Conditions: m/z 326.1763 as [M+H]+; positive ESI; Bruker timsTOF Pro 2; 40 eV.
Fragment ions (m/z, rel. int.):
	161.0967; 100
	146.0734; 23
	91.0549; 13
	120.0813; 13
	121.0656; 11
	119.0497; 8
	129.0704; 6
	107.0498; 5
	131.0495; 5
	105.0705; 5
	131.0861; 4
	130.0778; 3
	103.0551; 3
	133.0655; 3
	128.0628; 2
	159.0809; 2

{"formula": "C20H23NO3", "smiles": "COc1ccc2c(c1)CC(NC(Cc1ccccc1)C(=O)O)CC2"}
